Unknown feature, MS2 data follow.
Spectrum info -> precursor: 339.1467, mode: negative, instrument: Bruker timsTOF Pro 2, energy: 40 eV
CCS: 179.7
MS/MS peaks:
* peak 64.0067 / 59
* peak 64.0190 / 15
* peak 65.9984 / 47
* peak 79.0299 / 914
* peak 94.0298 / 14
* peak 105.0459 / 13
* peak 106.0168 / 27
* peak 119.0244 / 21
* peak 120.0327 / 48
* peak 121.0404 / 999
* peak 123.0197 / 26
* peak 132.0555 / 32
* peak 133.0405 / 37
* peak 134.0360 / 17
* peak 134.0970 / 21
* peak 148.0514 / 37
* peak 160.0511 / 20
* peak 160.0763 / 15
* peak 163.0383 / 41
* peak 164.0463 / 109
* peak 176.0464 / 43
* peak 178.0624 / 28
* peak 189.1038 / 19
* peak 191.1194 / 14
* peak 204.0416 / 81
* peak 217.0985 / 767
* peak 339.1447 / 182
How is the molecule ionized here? [M-H]-
Give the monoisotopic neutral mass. 340.1535
Precursor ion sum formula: C18H19N4O3-
Composition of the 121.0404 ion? C6H5N2O-
Which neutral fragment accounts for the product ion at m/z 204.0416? C9H13N
Anyone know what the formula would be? C18H20N4O3
DBE: 11
Compound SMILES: Cc1c(C#N)c(=O)n(CC(=O)Nc2c(C)cccc2CC)c(=O)n1C
